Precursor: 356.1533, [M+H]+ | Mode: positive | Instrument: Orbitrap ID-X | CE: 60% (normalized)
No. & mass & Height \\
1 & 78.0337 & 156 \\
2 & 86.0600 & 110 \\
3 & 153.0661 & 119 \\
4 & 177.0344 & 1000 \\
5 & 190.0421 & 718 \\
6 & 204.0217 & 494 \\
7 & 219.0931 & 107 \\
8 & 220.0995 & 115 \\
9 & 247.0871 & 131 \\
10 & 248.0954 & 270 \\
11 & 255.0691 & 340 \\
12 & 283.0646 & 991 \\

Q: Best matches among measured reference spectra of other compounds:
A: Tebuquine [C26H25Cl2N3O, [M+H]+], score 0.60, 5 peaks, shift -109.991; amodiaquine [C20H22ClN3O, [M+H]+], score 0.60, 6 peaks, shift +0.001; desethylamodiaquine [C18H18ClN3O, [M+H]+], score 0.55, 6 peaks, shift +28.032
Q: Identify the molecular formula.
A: C20H22ClN3O
Q: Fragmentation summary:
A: 283.0646 C16H12ClN2O+, 255.0691 C15H12ClN2+, 247.0871 C16H11N2O+, 220.0995 C15H12N2+, 78.0337 C5H4N+
Q: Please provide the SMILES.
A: CC(C)(C)NCc1ccc(Nc2ccnc3cc(Cl)ccc23)cc1O
Q: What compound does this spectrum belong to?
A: N-tert-butyl isoquine
